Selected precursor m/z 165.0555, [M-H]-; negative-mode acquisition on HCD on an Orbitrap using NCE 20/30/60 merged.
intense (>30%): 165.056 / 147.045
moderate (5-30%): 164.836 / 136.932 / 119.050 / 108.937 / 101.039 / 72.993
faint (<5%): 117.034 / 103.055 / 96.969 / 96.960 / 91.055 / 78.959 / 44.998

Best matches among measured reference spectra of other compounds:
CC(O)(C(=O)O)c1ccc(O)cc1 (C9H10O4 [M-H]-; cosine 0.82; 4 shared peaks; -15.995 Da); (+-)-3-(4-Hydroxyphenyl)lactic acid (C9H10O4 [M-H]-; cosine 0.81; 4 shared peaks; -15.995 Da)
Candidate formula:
C9H10O3
Deduce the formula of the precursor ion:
C9H9O3-
Major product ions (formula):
147.045 C9H7O2-; 119.050 C8H7O-; 101.039 C8H5-; 91.055 C7H7-; 72.993 C2HO3-; 44.998 CHO2-
Class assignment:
Phenylpropanoic acids
Any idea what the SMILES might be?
O=C(O)C(O)Cc1ccccc1
Any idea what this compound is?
DL-3-Phenyllactic acid
Organisms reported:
Grosmannia huntii, Grosmannia crassivaginata
